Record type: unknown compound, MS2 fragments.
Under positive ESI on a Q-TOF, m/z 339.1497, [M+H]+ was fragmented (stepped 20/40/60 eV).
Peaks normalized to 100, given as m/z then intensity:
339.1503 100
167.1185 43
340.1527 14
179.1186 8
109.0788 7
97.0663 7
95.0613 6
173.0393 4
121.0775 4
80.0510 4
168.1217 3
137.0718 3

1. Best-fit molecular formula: C15H22N4O3S
2. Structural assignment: Cn1nccc1C1OCCCC1CNS(=O)(=O)CC1(C#N)CC1
3. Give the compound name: 1-(1-cyanocyclopropyl)-N-{[(2R,3S)-2-(1-methyl-1H-pyrazol-5-yl)oxan-3-yl]methyl}methanesulfonamide
